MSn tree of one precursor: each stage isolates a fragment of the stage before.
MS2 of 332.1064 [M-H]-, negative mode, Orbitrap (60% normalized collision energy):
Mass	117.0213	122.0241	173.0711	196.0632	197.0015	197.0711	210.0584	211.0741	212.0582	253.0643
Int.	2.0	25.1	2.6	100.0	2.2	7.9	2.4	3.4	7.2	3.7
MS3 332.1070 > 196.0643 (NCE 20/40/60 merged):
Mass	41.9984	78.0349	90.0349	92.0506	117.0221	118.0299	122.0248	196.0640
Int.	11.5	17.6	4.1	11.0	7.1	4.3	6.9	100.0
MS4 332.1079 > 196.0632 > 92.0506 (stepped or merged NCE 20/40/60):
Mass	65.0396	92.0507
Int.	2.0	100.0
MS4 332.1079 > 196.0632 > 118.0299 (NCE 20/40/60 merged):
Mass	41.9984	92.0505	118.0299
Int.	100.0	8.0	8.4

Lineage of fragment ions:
C16H18N3O3S- -(C4H10NO2S)-> C12H8N2O- -(C6H2NO)-> C6H6N-
C16H18N3O3S- -(C4H10NO2S)-> C12H8N2O- -(C5H4N)-> C7H4NO-
{"formula": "C16H19N3O3S", "smiles": "CC(C)(C)NS(=O)(=O)c1ccc(NC(=O)c2ccncc2)cc1"}
